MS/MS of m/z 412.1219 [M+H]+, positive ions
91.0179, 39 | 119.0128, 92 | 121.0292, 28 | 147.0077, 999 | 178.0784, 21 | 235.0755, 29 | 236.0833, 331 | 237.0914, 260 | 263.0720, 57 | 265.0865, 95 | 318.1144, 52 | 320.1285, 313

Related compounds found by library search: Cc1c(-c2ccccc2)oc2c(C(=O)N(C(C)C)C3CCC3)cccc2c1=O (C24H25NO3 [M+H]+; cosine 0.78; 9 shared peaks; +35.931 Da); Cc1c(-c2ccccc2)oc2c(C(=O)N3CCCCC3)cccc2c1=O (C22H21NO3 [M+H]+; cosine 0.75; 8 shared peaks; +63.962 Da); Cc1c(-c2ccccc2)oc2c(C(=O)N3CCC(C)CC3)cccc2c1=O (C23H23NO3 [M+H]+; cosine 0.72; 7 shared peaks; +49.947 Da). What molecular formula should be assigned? C22H21NO5S. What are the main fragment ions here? 320.1285 C20H18NO3+, 265.0865 C17H13O3+, 237.0914 C16H13O2+, 236.0833 C16H12O2+. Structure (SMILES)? Cc1c(-c2ccccc2)oc2c(C(=O)NCC3CCS(=O)(=O)C3)cccc2c1=O. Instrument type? Bruker timsTOF Pro 2. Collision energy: 60 eV. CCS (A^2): 188.0.
